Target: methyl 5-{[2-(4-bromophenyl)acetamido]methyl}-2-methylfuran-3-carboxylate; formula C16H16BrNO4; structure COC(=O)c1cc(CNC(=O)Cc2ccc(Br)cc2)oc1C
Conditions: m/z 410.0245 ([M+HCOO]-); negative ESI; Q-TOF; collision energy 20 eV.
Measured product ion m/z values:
(78.919,13%), (136.039,4%), (168.966,100%), (364.019,38%)
